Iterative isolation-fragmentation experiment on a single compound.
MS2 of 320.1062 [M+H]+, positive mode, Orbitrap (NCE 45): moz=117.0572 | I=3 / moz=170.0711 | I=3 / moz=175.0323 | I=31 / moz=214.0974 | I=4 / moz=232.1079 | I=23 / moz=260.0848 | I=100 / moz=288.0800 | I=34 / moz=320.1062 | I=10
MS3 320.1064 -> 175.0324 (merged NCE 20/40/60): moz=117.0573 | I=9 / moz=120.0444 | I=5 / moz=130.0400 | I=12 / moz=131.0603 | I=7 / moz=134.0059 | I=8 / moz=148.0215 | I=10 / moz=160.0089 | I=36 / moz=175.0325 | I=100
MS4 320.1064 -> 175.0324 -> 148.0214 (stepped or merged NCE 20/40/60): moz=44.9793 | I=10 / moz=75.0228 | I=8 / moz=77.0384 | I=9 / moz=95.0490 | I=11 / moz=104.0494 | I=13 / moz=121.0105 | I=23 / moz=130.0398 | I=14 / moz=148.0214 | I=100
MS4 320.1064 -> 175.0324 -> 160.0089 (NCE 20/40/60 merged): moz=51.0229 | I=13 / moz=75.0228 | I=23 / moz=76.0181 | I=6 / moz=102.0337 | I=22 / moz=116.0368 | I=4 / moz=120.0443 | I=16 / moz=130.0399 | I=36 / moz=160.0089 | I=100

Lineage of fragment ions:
C15H18N3O3S+ -(C6H11NO3)-> C9H7N2S+ -(CHN)-> C8H6NS+
C15H18N3O3S+ -(C6H11NO3)-> C9H7N2S+ -(CH3)-> C8H4N2S+
1. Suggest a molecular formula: C15H17N3O3S
2. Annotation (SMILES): COC(=O)CSc1nc(N2CCOCC2)c2ccccc2n1
